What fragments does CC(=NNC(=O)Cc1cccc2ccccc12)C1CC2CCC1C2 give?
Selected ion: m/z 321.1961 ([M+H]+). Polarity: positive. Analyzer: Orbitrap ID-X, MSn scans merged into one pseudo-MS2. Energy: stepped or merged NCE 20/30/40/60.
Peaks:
42.034 ... 10% C2H4N+
67.054 ... 10% C5H7+
94.065 ... 10%
108.081 ... 21% C7H10N+
136.112 ... 100% C9H14N+
141.070 ... 11% C11H9+
321.196 ... 21% C21H25N2O+
